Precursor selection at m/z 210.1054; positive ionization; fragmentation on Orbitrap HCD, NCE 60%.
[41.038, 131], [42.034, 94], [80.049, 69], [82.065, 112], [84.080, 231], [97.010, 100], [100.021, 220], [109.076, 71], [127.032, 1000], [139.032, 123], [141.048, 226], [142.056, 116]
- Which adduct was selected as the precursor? [M+H]+
- Exact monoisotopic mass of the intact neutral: 209.0987
- Empirical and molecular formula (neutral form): C10H15N3S
- Which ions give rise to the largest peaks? 141.048 C6H9N2S+, 139.032 C6H7N2S+, 127.032 C5H7N2S+, 84.080 C5H10N+, 41.038 C3H5+
- Notes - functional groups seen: tertiary amine, thiazole
- Structure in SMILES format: C=CCN1CCc2nc(N)sc2CC1
- Name: Talipexole
